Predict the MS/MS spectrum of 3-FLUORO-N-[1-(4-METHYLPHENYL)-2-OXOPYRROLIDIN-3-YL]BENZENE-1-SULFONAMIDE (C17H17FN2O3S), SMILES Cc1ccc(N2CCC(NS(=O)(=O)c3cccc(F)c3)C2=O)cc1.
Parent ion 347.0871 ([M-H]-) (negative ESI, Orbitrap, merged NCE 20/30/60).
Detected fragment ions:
strong (>30%): 95.029 109.045 158.991 200.017 347.085
medium (5-30%): 63.962 64.969
weak (<5%): 75.023 106.065 110.040 111.024 136.055 174.001 228.012
